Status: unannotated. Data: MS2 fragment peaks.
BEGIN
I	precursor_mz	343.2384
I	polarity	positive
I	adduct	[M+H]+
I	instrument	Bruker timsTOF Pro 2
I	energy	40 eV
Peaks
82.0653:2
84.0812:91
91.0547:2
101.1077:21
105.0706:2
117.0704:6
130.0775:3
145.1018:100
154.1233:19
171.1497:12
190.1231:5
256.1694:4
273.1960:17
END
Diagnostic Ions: 91.0547 = benzyl/tropylium, 84.0812 = tetrahydropyridinium (piperidine type)
Formula: C21H30N2O2
Rdbe: 8
Smiles: CC(C)C(=O)N1CCC(NC(=O)Cc2ccc3c(c2)CCCC3)CC1
